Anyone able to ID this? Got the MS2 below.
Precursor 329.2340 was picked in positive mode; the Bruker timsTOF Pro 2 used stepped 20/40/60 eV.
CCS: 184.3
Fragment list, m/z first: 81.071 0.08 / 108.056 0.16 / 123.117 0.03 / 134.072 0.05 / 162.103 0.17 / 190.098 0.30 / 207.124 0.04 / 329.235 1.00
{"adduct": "[M+H]+", "formula": "C19H28N4O", "smiles": "CC(NC(=O)C1CCN(c2cnccn2)CC1)C1CC2CCC1C2"}
